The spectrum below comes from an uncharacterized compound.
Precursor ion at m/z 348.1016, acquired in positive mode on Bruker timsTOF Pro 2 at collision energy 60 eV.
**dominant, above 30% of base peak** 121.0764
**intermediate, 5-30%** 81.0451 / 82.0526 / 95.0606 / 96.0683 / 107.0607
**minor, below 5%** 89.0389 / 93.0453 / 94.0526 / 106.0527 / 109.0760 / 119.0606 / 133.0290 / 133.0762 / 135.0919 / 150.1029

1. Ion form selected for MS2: [M+H]+
2. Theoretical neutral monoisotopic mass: 347.0940
3. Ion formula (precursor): C16H18N3O4S+
4. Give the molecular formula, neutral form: C16H17N3O4S
5. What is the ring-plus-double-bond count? 10
6. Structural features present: lactone; sulfonamide; benzene ring; imidazole
7. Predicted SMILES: O=C1OCc2ccc(S(=O)(=O)NCC3CCc4nccn4C3)cc21
8. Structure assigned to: N-({5H,6H,7H,8H-imidazo[1,2-a]pyridin-6-yl}methyl)-3-oxo-1,3-dihydro-2-benzofuran-5-sulfonamide
